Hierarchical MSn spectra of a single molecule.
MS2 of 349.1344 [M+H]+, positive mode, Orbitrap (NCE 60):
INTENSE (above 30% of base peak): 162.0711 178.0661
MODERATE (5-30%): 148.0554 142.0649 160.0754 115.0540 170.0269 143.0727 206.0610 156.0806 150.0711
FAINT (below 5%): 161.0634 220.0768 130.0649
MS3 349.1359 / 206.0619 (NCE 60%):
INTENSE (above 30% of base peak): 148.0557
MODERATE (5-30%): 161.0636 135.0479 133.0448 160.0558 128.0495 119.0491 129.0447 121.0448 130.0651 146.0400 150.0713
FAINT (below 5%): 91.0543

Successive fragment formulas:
C21H18FN2O2+, minus C10H9N gives C11H9FNO2+
1. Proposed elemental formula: C21H17FN2O2
2. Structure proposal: Cc1c(Cc2ccc3ccccc3n2)c2cc(F)ccc2n1CC(=O)O
